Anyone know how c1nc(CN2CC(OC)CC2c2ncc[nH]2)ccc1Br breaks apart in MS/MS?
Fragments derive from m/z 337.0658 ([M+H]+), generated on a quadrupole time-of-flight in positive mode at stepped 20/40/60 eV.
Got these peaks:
strong (>30%): 169.961 [C6H5BrN+] 237.003 [C10H10BrN2+] 269.029 [C11H14BrN2O+]
medium (5-30%): 90.035 [C6H4N+] 91.042 [C6H5N+] 142.950 157.961 [C5H5BrN+] 337.066 [C14H18BrN4O+]
